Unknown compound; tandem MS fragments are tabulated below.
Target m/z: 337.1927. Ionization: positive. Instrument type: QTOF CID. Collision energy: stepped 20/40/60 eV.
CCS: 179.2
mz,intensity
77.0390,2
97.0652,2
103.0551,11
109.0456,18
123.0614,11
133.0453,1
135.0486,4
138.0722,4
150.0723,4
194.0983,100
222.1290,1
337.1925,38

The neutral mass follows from [M+H]+ as 337.1927 - 1.0073 = 336.1854 Da.
Of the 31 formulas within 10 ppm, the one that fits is C18H25FN2O3 (+1.5 ppm, RDBE 7).
Major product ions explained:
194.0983 C11H13FNO+, loss of C7H13NO2
150.0723 C9H9FN+, loss of C9H17NO3
138.0722 C8H9FN+, loss of C10H17NO3
135.0486 C8H6FN+, loss of C10H20NO3
109.0456 C7H6F+, loss of C11H20N2O3; fluorobenzyl
Each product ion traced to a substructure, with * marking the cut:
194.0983 *C(c1cccc(F)c1)N1CCOCC1
109.0456 *C(*)c1cccc(F)c1
Conclusion: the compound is N1(C(C(=O)NCCC2CCCO2)c2cccc(F)c2)CCOCC1, formula C18H25FN2O3.
The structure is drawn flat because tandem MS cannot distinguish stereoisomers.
